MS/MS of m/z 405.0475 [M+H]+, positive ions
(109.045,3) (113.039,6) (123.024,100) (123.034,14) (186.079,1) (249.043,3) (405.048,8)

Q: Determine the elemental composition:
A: C19H14ClFN2O3S
Q: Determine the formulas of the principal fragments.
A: 123.024 C7H4FO+
Q: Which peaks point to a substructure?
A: 109.045 = fluorobenzyl
Q: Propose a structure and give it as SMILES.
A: COc1ccc(-n2ccnc(SCC(=O)c3ccc(F)cc3)c2=O)cc1Cl
Q: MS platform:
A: Orbitrap ID-X
Q: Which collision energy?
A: merged NCE 20/30/60
